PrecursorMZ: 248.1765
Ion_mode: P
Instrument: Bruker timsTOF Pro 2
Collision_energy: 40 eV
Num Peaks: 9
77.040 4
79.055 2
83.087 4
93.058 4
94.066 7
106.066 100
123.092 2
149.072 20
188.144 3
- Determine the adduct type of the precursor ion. [M+H]+
- Neutral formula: C14H21N3O
- Elucidated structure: NC(=O)NCc1ccc(NC2CCCCC2)cc1
